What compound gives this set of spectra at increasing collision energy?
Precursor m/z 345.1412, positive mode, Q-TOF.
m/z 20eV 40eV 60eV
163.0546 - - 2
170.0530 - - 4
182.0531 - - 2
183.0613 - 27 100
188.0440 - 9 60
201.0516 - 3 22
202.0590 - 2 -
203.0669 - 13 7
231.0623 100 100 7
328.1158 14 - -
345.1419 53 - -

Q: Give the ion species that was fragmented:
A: [M+H]+
Q: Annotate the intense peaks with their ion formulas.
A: 328.1158 C19H16F2NO2+; 231.0623 C14H9F2O+; 203.0669 C13H9F2+; 201.0516 C13H7F2+; 188.0440 C12H6F2+
Q: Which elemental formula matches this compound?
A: C19H18F2N2O2
Q: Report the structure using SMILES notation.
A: Cc1cc(F)ccc1-c1ccc(C(=O)N2CCC(C(N)=O)C2)cc1F
